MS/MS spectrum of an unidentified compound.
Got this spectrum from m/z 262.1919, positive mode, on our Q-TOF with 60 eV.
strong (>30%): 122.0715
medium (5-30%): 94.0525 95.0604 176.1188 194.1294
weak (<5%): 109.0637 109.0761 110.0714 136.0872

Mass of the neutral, [M+H]+ basis: 262.1919 - 1.0073 = 261.1846 Da
For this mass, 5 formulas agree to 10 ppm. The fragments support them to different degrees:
C15H23N3O +2.0 ppm, 100%
C13H28NO2P -4.4 ppm, 99%
C14H28ClNO -5.0 ppm, 81%
Tied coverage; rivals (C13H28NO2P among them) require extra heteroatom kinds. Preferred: C15H23N3O, +2.0 ppm, RDBE 6.
Given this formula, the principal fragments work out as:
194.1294 C10H16N3O+, loss of C5H8
176.1188 C10H14N3+, loss of C5H10O
136.0872 C7H10N3+, loss of C8H14O
122.0715 C6H8N3+, loss of C9H16O
110.0714 C5H8N3+, loss of C10H16O
95.0604 C5H7N2+, loss of C10H17NO
94.0525 C5H6N2+, loss of C10H18NO
Candidate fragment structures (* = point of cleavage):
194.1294 *OC1CCN(c2cc(C)ncn2)CC1
176.1188 *C1CCN(c2cc(C)ncn2)CC1
110.0714 *N(*)c1cc(C)ncn1
95.0604 *c1cc(C)ncn1
Pretty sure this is C1CN(c2cc(C)ncn2)CCC1OC1CCCC1 - formula checks out as C15H23N3O.
